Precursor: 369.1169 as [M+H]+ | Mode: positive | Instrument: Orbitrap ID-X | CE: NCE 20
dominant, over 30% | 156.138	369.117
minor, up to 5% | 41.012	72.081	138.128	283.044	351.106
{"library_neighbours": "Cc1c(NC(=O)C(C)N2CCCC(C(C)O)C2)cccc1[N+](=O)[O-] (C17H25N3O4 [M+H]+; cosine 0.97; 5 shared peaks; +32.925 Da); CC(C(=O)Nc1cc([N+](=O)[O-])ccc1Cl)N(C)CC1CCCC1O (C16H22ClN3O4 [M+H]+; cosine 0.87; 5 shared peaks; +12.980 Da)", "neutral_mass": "368.1099", "formula": "C17H25BrN2O2", "precursor_ion": "C17H26BrN2O2+", "smiles": "Cc1cc(NC(=O)C(C)N2CCCC(C(C)O)C2)ccc1Br"}
